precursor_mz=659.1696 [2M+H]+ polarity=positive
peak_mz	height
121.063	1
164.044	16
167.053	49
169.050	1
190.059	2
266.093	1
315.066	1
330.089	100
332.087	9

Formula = C14H14F3N3OS
Precursor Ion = C28H29F6N6O2S2+
Smiles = CC(Nc1nccc(C(F)(F)F)n1)c1ccc(S(C)=O)cc1
Name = N-[1-(4-methanesulfinylphenyl)ethyl]-4-(trifluoromethyl)pyrimidin-2-amine
Instrument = Bruker timsTOF Pro 2
Collision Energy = 40 eV
Ccs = 230.3
